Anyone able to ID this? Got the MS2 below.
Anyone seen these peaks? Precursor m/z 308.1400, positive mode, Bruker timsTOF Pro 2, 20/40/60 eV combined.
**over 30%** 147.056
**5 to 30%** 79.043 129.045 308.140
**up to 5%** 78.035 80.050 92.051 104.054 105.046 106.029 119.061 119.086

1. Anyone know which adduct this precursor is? [M+H]+
2. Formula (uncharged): C18H17N3O2
3. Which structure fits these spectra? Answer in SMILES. CCc1ccc(CNC(=O)c2cc(-c3cccnc3)on2)cc1
